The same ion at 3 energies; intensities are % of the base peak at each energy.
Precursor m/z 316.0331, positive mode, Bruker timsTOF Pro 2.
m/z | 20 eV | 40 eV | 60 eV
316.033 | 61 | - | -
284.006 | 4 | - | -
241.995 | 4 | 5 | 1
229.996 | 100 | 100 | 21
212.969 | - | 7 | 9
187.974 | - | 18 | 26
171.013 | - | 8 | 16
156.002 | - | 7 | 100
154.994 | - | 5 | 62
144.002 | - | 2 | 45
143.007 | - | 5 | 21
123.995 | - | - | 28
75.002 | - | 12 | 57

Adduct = [M+H]+
Formula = C12H11ClFN3O2S
Smiles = COCCC(=O)Nc1nnc(-c2c(F)cccc2Cl)s1
Name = N-[5-(2-chloro-6-fluorophenyl)-1,3,4-thiadiazol-2-yl]-3-methoxypropanamide
